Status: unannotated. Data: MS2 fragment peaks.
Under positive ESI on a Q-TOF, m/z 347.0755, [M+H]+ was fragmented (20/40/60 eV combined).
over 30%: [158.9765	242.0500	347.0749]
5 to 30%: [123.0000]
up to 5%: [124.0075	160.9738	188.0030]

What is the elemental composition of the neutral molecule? C15H20Cl2N2OS. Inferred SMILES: C(SC)C(=O)NC1CCN(Cc2cc(Cl)cc(Cl)c2)CC1.
